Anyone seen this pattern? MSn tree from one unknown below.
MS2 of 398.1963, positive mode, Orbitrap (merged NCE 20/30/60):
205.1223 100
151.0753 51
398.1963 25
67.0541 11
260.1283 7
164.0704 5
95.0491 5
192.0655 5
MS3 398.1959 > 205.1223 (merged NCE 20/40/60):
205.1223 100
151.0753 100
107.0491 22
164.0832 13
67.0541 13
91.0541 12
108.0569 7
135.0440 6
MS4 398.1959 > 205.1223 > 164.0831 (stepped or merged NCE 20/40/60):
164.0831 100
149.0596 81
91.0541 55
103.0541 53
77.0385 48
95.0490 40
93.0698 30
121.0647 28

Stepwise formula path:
C23H28NO5+ -(C10H11NO3)-> C13H17O2+ -(C3H5)-> C10H12O2+
The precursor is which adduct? [M+H]+
Which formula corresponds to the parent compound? C23H27NO5
Translate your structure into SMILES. CCOC(=O)c1ccc(NC(=O)C2(c3ccc(OC)c(OC)c3)CCCC2)cc1
